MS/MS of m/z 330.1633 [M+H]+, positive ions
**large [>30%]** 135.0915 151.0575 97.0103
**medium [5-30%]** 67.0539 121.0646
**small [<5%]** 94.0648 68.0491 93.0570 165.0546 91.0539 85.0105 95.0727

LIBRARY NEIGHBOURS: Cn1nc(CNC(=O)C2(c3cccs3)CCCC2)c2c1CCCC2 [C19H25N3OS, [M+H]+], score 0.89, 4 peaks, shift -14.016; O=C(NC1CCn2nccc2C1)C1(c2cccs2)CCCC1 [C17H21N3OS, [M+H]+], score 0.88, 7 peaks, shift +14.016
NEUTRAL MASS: 329.1562
FORMULA: C18H23N3OS
SMILES: Cn1nc(CNC(=O)C2(c3cccs3)CCCC2)cc1C1CC1
INSTRUMENT: Orbitrap ID-X
COLLISION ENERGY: NCE 60
